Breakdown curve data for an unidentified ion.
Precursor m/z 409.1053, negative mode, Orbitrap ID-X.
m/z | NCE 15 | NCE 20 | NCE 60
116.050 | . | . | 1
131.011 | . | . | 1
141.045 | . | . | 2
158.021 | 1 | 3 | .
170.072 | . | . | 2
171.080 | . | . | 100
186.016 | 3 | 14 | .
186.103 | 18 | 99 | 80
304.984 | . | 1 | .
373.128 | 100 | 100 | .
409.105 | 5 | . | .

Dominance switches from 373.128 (C19H16F3N4O-) to 171.080 (C10H9N3-) across the collision energy range.
Q: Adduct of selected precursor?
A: [M+Cl]-
Q: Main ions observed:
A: 373.128 C19H16F3N4O-, 186.103 C11H12N3-, 171.080 C10H9N3-
Q: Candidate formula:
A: C19H17F3N4O
Q: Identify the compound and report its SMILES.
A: Cc1nn(C)c(NC(=O)NCc2cc(F)c(F)c(F)c2)c1-c1ccccc1
